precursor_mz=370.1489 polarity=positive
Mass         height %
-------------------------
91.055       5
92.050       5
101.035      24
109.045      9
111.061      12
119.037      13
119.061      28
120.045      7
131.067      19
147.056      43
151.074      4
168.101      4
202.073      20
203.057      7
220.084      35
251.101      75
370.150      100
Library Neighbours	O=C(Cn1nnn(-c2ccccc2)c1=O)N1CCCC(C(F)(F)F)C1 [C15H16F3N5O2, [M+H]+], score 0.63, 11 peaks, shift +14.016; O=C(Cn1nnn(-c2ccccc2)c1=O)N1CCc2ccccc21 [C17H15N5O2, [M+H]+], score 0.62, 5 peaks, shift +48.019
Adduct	[M+H]+
Candidate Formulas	C17H22F2N3O2P (-0.4 ppm), C16H18F3N5O2 (+1.0 ppm), C15H29Cl2N3OS (+2.1 ppm), C21H21ClFN3 (+2.2 ppm), C14H20FN7O2S (+8.9 ppm); 76 CHNOPSFCl formulas within 10 ppm
Formula	C16H18F3N5O2
Fragments	220.084 C9H10N5O2+, 203.057 C9H7N4O2+, 131.067 C7H9F2+, 111.061 C7H8F+, 109.045 C7H6F+, 92.050 C6H6N+
Smiles	c1(-n2nnn(CC(=O)NC3CCC(C(F)(F)F)CC3)c2=O)ccccc1
Name	2-(5-oxo-4-phenyl-4,5-dihydro-1H-1,2,3,4-tetrazol-1-yl)-N-[4-(trifluoromethyl)cyclohexyl]acetamide
Instrument	Bruker timsTOF Pro 2
Collision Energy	20/40/60 eV combined
Ccs	187.8
